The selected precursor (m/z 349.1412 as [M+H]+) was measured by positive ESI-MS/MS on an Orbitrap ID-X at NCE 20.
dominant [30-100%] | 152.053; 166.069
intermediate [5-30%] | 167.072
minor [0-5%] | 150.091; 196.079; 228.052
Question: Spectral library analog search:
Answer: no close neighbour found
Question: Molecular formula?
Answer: C18H24N2OS2
Question: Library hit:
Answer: 4-{[({[4-(dimethylamino)phenyl]sulfanyl}methoxy)methyl]sulfanyl}-N,N-dimethylaniline
Question: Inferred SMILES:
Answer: CN(C)c1ccc(SCOCSc2ccc(N(C)C)cc2)cc1
